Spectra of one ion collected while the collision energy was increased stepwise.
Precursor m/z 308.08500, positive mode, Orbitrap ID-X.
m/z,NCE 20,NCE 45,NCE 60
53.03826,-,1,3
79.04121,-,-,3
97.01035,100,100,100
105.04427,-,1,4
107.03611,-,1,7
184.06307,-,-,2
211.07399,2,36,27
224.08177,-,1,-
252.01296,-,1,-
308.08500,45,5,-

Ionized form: [M+H]+
Main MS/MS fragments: 211.07399 C12H9N3O+, 97.01035 C5H5S+
Give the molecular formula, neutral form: C17H13N3OS
Molecular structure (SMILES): c1cncc(-c2nc3cc(NCc4cccs4)ccc3o2)c1
